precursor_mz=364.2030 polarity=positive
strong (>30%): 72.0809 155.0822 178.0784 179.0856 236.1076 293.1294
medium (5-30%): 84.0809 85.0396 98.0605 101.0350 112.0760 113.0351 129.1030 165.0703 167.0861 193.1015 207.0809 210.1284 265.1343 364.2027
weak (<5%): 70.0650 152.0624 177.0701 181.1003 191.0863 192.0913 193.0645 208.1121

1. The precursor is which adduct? [M+H]+
2. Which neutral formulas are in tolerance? C10H28F2N7O3P (-0.6 ppm), C22H25N3O2 (+2.9 ppm), C16H30FN3O3S (-9.5 ppm); 41 CHNOPSFCl formulas within 10 ppm
3. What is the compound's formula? C22H25N3O2
4. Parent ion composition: C22H26N3O2+
5. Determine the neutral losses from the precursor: C4H9N (pyrrolidine) to 293.1294
6. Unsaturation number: 12
7. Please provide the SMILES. O=C(CNC(=O)N1CC=C(c2cccc3ccccc23)CC1)N1CCCC1
8. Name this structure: 4-(naphthalen-1-yl)-N-[2-oxo-2-(pyrrolidin-1-yl)ethyl]-1,2,3,6-tetrahydropyridine-1-carboxamide
9. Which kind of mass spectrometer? Bruker timsTOF Pro 2
10. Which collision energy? stepped 20/40/60 eV
11. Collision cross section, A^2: 200.2
